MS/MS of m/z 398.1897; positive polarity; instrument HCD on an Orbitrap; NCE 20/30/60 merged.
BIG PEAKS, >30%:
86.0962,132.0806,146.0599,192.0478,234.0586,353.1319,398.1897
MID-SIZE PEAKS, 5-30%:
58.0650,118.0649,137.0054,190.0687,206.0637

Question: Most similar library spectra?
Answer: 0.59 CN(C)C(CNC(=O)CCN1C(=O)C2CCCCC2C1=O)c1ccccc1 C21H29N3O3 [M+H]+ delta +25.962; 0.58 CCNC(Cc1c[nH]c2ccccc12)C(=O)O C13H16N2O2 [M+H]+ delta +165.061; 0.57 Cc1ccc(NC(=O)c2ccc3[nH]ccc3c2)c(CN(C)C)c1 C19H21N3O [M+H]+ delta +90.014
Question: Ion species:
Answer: [M+H]+
Question: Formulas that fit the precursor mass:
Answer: C22H27N3O2S (+0.1 ppm), C22H24F5N (-1.2 ppm), C15H27N9S2 (-1.7 ppm), C18H30ClF2NO4 (-1.8 ppm), C15H30ClFN5O2P (+3.7 ppm); 44 CHNOPSFCl formulas within 5 ppm
Question: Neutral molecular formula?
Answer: C22H27N3O2S
Question: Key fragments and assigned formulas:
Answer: 353.1319 C20H21N2O2S+; 234.0586 C12H12NO2S+; 192.0478 C10H10NOS+; 190.0687 C11H12NS+; 146.0599 C9H8NO+; 132.0806 C9H10N+; 118.0649 C8H8N+; 86.0962 C5H12N+
Question: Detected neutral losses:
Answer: C2H7N (dimethylamine or ethylamine) to 353.1319
Question: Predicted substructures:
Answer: amide, secondary amine, thioether, benzene ring
Question: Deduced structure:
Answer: CCNC(C)CNC(=O)c1ccccc1SCC(=O)N1CCc2ccccc21
